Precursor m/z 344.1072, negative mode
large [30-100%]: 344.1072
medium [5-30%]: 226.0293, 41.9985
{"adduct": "[M-H]-", "candidate_formulas": "C17H19N3O3S (-0.7 ppm), C17H16F5NO (-2.1 ppm), C11H22Cl2FN5O2 (+2.9 ppm); 36 CHNOPSFCl formulas within 5 ppm", "formula": "C17H19N3O3S", "fragments": "226.0293 C8H8N3O3S-; 41.9985 CNO-", "smiles": "CC1(c2ccccc2)CN(C(=O)Nc2ccc(S(C)(=O)=O)cn2)C1", "instrument": "Orbitrap ID-X", "collision_energy": "20% (normalized)"}
